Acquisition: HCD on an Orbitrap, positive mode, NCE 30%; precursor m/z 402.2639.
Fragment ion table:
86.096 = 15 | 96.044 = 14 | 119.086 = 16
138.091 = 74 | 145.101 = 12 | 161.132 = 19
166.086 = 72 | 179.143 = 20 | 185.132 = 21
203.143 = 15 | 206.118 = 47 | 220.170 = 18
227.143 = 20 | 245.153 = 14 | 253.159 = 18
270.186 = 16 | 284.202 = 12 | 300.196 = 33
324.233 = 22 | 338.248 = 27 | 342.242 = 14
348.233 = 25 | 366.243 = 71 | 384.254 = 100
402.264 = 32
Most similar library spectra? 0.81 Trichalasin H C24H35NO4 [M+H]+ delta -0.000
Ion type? [M+H]+
Candidate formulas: C24H35NO4 (0.0 ppm), C17H32F5N5 (-2.9 ppm), C25H31N5 (-3.3 ppm), C14H37Cl2N9 (+4.3 ppm), C14H36FN7O3S (-4.5 ppm); 19 CHNOPSFCl formulas within 5 ppm
Which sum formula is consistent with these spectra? C24H35NO4
Exercise: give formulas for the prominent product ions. 384.254 C24H34NO3+, 366.243 C24H32NO2+, 348.233 C24H30NO+, 338.248 C23H32NO+, 324.233 C22H30NO+, 300.196 C19H26NO2+, 227.143 C16H19O+, 206.118 C12H16NO2+
Natural-product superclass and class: Alkaloids; Pseudoalkaloids
Exam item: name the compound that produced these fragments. Aspochalasin D
Translate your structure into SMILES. CC1=CC2C=C(C)C(C)C3C(CC(C)C)NC(=O)C23C(=O)C=CC(O)C(O)CC1
Organisms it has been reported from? Aspergillus microcysticus, Aspergillus flavipes, Aspergillus neoniveus
